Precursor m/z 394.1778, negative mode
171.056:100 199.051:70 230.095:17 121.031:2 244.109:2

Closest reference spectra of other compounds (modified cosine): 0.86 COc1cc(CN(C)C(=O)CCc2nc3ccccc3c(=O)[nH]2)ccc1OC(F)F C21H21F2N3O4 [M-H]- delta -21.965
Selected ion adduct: [M-H]-
Candidate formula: C22H25N3O4
Major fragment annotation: 230.095 C12H12N3O2-; 199.051 C11H7N2O2-; 171.056 C10H7N2O-
What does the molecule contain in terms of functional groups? amide, methoxy, benzene ring, pyrimidine
Molecular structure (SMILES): COc1ccc(CCN(C)C(=O)CCc2nc3ccccc3c(=O)[nH]2)cc1OC
MS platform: Bruker timsTOF Pro 2
Collision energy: 40 eV
CCS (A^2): 196.4
